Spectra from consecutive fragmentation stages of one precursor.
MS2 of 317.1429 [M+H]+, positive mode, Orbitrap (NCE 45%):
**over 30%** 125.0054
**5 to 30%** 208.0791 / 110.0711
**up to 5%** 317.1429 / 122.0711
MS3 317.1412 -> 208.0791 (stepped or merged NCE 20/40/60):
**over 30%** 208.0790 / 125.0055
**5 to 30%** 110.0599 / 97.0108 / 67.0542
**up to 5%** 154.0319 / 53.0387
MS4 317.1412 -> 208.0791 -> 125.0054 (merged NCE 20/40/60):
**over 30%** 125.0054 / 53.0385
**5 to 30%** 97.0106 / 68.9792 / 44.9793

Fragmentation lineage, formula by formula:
C16H21N4OS+ -(C5H7N3)-> C11H14NOS+ -(C5H9N)-> C6H5OS+
formula	C16H20N4OS
smiles	Cc1csc(C(=O)N2CCC(Nc3cc(C)ncn3)CC2)c1
name	6-methyl-N-[1-(4-methylthiophene-2-carbonyl)piperidin-4-yl]pyrimidin-4-amine
